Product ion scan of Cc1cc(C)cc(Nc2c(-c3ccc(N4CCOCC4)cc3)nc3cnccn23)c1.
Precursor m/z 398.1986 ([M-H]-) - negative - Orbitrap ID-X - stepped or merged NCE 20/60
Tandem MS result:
{105.0326, 3}  {221.0814, 6}  {222.0769, 14}  {248.0923, 15}  {327.1463, 8}  {340.1542, 4}  {352.1541, 14}  {354.1694, 6}  {398.1971, 100}
